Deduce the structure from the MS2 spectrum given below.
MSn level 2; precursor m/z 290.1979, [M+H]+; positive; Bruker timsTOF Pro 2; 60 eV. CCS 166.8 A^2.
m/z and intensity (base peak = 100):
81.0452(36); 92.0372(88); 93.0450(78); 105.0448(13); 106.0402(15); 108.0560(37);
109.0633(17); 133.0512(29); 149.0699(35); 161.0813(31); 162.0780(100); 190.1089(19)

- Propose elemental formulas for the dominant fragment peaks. 162.0780 C7H8N5+; 161.0813 C8H9N4+; 108.0560 C5H6N3+; 93.0450 C5H5N2+; 92.0372 C5H4N2+
- What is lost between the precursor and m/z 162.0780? C8H16O
- What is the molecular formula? C15H23N5O
- Resolved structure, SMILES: CC1CN(c2nnc(-c3ccc[nH]3)n2C(C)C)CCCO1
- Compound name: 2-methyl-4-[4-(propan-2-yl)-5-(1H-pyrrol-2-yl)-4H-1,2,4-triazol-3-yl]-1,4-oxazepane
